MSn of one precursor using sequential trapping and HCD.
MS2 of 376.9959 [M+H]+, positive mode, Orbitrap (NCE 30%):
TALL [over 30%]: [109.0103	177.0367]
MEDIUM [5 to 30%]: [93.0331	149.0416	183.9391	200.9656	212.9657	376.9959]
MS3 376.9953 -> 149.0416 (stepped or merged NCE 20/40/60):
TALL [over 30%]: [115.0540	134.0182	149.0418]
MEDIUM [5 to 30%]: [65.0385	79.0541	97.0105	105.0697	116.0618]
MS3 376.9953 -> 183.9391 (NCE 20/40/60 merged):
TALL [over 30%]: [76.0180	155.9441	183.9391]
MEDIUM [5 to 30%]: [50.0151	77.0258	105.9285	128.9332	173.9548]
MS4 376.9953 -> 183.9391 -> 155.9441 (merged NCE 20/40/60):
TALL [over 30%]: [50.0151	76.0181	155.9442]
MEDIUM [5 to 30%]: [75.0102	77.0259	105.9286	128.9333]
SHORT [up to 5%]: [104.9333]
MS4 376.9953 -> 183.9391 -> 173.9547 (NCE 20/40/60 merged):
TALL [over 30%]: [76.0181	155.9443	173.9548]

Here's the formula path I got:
C16H14BrN2O2S+ -(C7H5BrN2O2)-> C9H9S+
C16H14BrN2O2S+ -(C10H11NOS)-> C6H3BrNO+ -(CO)-> C5H3BrN+
FORMULA	C16H13BrN2O2S
SMILES	O=C(NCC(c1ccsc1)c1ccco1)c1cncc(Br)c1
